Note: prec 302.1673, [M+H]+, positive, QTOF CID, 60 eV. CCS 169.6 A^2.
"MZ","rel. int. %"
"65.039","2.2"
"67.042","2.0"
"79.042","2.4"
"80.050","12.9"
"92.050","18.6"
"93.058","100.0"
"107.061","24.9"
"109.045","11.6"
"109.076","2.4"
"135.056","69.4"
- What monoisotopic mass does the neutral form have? 301.1590
- Chemical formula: C17H20FN3O
- For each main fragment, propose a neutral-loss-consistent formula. 135.056 C7H7N2O+; 109.045 C7H6F+; 107.061 C6H7N2+; 93.058 C6H7N+; 92.050 C6H6N+; 80.050 C5H6N+
- Loss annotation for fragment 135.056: C10H14FN
- Informative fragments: 109.045 = fluorobenzyl
- how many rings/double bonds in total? 9
- Propose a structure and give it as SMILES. CC(C)(CNC(=O)NCc1cccnc1)c1ccccc1F
- Name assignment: 1-[2-(2-fluorophenyl)-2-methylpropyl]-3-[(pyridin-3-yl)methyl]urea
